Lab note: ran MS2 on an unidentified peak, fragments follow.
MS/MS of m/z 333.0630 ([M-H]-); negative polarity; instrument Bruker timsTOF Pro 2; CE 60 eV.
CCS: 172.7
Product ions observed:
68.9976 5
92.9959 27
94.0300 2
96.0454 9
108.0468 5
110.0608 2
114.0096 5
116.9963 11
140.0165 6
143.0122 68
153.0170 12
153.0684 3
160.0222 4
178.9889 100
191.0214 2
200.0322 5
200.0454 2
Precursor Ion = C14H13ClF3N2O2-
Fragments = 178.9889 C7H3ClF3-; 143.0122 C7H2F3-; 96.0454 C5H6NO-
Formula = C14H14ClF3N2O2
Rdbe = 7
Groups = amide; lactam; benzene ring; trifluoromethyl; aryl chloride
Smiles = CC1(CNC(=O)c2ccc(Cl)c(C(F)(F)F)c2)CCC(=O)N1
